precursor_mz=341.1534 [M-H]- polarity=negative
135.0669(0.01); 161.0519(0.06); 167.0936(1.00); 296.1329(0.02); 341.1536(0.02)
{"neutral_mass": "342.1604", "formula": "C17H19FN6O", "smiles": "COC1CN(Cc2c[nH]nc2-c2ccc(F)cc2)CC1c1c[nH]nn1", "name": "4-[(3S,4S)-1-{[3-(4-fluorophenyl)-1H-pyrazol-4-yl]methyl}-4-methoxypyrrolidin-3-yl]-1H-1,2,3-triazole", "instrument": "Bruker timsTOF Pro 2", "collision_energy": "20 eV", "ccs": "181.6"}
